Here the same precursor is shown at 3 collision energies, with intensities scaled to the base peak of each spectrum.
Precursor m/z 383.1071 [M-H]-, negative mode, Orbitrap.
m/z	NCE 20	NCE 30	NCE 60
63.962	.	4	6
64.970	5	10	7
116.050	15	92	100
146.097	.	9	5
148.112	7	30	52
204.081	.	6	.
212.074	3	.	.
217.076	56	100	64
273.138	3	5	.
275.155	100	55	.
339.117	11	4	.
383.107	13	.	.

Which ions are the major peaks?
339.117 C19H19N2O2S-; 148.112 C10H14N-; 116.050 C8H6N-; 64.970 HO2S-
Formula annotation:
C20H20N2O4S
Candidate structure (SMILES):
CCCCN(c1ccccc1C(=O)O)S(=O)(=O)c1cccc2cccnc12
